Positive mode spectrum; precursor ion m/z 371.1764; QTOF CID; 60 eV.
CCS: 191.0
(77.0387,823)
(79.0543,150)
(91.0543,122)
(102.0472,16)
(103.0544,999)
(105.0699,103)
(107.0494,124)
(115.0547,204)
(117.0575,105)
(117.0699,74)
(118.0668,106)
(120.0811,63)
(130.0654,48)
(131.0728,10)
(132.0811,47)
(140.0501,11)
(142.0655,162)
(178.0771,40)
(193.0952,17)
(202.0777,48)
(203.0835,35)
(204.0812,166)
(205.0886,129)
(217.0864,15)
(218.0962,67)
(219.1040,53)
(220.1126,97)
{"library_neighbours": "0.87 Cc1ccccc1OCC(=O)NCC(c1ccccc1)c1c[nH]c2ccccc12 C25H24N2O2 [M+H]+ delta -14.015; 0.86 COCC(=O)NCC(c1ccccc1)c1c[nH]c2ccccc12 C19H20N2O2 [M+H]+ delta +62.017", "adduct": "[M+H]+", "neutral_mass": "370.1681", "formula": "C24H22N2O2", "smiles": "O=C(COc1ccccc1)NCC(c1ccccc1)c1c[nH]c2ccccc12", "name": "N-[2-(1H-indol-3-yl)-2-phenylethyl]-2-phenoxyacetamide"}
